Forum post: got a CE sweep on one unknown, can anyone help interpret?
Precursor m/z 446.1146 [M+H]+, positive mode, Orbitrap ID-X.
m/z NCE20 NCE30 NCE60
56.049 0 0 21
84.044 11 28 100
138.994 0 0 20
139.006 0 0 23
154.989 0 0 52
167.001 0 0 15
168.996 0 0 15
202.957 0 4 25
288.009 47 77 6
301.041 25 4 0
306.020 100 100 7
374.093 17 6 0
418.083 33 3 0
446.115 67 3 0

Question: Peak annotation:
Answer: 418.083 C16H21ClN3O6S+; 374.093 C15H21ClN3O4S+; 301.041 C12H14ClN2O3S+; 288.009 C11H11ClNO4S+; 202.957 C7H4ClO3S+; 138.994 C7H4ClO+; 84.044 C4H6NO+; 56.049 C3H6N+
Question: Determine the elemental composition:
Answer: C18H24ClN3O6S
Question: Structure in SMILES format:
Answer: CCOC(=O)N1CCN(C(=O)c2ccc(Cl)c(S(=O)(=O)N3CCOCC3)c2)CC1
